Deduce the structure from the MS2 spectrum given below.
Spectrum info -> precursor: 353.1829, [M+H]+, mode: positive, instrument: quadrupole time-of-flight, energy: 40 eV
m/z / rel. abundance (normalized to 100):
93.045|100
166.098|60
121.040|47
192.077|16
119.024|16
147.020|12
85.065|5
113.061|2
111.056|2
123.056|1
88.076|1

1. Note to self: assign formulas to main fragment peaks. 166.098 C8H12N3O+, 121.040 C6H5N2O+, 93.045 C5H5N2+
2. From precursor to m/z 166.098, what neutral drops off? C8H13NO4
3. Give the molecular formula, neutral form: C16H24N4O5
4. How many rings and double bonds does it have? 7
5. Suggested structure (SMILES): COC(=O)CC(C)(COC)NC(=O)Nc1ccnc(C(=O)N(C)C)c1
6. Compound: methyl 3-({[2-(dimethylcarbamoyl)pyridin-4-yl]carbamoyl}amino)-4-methoxy-3-methylbutanoate
